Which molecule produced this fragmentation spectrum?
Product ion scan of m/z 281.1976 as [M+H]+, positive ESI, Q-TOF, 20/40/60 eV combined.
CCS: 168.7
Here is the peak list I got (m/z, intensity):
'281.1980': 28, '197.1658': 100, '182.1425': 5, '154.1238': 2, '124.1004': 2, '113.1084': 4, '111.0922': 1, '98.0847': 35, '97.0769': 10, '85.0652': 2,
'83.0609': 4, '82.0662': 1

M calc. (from [M+H]+): 281.1976 - 1.0073 = 280.1903 Da
At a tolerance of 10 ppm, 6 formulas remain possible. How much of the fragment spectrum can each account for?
C14H24N4O2 +1.4 ppm, 100%
C11H25FN4O3 -2.7 ppm, 25%
C12H29N2O3P -4.5 ppm, 25%
Best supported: C14H24N4O2, mass error +1.4 ppm, RDBE 5.
Explaining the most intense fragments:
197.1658 C11H21N2O+, loss of C3H4N2O
182.1425 C10H18N2O+, loss of C4H7N2O
113.1084 C6H13N2+, loss of C8H12N2O2
98.0847 C5H10N2+, loss of C9H15N2O2
97.0769 C5H9N2+, loss of C9H16N2O2
83.0609 C4H7N2+, loss of C10H18N2O2
Possible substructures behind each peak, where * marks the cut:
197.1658 *C1CN(CC2CCCCO2)CCN1C
182.1425 *C1CN(CC2CCCCO2)CCN1*
113.1084 *CN1CCN(C)C(*)C1
98.0847 *C1CN(*)CCN1C
Record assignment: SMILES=Cc1noc(C2CN(CC3CCCCO3)CCN2C)n1; formula=C14H24N4O2
